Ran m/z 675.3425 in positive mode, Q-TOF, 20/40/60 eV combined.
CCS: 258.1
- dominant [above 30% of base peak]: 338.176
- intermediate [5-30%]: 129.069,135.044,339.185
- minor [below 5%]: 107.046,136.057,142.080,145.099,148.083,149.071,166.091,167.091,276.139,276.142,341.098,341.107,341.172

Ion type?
[2M+H]+
So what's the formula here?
C21H23NO3
Major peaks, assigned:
338.176 C21H24NO3+; 135.044 C8H7O2+; 129.069 C10H9+
Groups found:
carboxylic acid; amide; benzene ring
Propose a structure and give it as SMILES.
CN(Cc1ccc(C(=O)O)cc1)C(=O)CC1CCc2ccccc2C1
